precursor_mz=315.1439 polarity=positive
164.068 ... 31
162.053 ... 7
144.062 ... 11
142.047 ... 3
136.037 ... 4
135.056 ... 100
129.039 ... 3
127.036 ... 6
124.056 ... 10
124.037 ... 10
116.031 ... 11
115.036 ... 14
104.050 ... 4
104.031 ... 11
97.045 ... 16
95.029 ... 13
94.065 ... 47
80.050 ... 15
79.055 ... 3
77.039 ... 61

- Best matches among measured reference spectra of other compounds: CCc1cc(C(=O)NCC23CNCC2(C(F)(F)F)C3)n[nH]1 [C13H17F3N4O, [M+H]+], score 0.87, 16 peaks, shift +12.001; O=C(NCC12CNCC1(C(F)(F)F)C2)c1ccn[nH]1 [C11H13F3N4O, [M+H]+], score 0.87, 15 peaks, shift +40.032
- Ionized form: [M+H]+
- Formulas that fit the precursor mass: C11H19ClN8O (-1.3 ppm), C16H21ClF2N2 (+1.6 ppm), C10H23ClN4O5 (+2.9 ppm), C14H17F3N4O (+3.7 ppm), C14H23N2O4P (-9.3 ppm); 42 CHNOPSFCl formulas within 10 ppm
- State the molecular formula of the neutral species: C14H17F3N4O
- Can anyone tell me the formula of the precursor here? C14H18F3N4O+
- Assign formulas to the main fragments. 164.068 C7H9F3N+; 144.062 C7H8F2N+; 135.056 C7H7N2O+; 115.036 C6H5F2+; 104.031 C4H4F2N+; 94.065 C6H8N+; 80.050 C5H6N+; 77.039 C6H5+
- How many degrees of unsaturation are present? 7
- Connectivity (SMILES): O=C(NCC12CNCC1(C(F)(F)F)C2)c1cc(C2CC2)[nH]n1
- Instrument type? Bruker timsTOF Pro 2
- CE: 60 eV
